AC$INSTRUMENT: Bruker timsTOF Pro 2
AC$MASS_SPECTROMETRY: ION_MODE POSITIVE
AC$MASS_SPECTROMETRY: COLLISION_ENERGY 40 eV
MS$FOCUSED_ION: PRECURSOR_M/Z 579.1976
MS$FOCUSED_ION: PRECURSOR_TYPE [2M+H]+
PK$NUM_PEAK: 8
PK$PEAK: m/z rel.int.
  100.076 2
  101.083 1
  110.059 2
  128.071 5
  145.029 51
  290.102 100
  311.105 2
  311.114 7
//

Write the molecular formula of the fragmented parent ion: C30H31N2O10+. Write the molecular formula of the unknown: C15H15NO5. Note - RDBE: 9. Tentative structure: O=C(c1coc2ccccc12)N1CCC(O)(C(=O)O)CC1.
